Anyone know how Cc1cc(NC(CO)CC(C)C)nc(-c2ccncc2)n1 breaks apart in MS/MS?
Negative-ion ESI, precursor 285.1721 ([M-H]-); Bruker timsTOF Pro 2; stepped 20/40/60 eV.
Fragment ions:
[78.035, 5.0][C5H4N-] [103.030, 2.4] [170.073, 9.7][C10H8N3-] [172.088, 6.1][C10H10N3-] [185.084, 81.4][C10H9N4-] [198.091, 5.2] [228.151, 3.1] [255.162, 16.1][C15H19N4-] [283.157, 11.5] [285.173, 100.0][C16H21N4O-]
CCS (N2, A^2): 173.7
